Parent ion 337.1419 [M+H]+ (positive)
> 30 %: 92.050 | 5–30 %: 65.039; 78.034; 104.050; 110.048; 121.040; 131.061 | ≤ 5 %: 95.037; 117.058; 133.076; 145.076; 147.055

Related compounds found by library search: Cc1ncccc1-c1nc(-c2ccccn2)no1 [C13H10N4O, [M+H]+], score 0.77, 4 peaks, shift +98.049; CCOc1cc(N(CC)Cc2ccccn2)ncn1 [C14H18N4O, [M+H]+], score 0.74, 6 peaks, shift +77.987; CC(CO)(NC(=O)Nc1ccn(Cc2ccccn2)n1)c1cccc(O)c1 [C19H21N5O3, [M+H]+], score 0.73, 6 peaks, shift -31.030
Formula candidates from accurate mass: C17H16N6O2 (+3.4 ppm), C11H24ClF3N4S (-4.8 ppm), C16H26ClFO2S (+6.0 ppm), C22H18F2O (+6.1 ppm), C13H24ClF3O4 (+9.2 ppm); 65 CHNOPSFCl formulas within 10 ppm
Give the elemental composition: C17H16N6O2
What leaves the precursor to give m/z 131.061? C9H10N4O2
Which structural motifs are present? amide; pyridine
SMILES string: c1cccc(Cn2cc(C(=O)N3CC(C)Oc4ncccc43)nn2)n1
Instrument: Bruker timsTOF Pro 2
Collision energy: 60 eV
Collision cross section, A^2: 182.5
